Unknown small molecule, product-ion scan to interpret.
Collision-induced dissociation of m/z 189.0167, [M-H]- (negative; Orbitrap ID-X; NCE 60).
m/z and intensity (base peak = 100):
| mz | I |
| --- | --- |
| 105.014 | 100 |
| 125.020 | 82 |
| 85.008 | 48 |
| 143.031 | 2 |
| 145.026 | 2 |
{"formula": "C8H5F3O2", "groups": "carboxylic acid; benzene ring; aryl fluoride", "smiles": "O=C(O)c1ccc(C(F)F)cc1F"}
